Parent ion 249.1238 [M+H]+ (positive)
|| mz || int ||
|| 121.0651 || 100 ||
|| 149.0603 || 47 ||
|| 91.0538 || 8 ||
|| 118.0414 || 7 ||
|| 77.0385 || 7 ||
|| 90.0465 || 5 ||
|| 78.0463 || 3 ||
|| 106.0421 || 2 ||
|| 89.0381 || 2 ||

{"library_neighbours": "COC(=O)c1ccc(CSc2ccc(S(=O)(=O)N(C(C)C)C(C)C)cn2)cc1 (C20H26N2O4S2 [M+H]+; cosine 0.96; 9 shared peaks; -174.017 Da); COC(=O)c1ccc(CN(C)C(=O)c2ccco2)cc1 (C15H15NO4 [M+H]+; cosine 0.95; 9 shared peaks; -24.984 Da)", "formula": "C13H16N2O3", "groups": "ester, lactam, methoxy, tertiary amine, benzene ring, piperazine", "smiles": "COC(=O)c1ccc(CN2CCNC(=O)C2)cc1", "instrument": "Bruker timsTOF Pro 2", "collision_energy": "40 eV", "ccs": "163.7"}
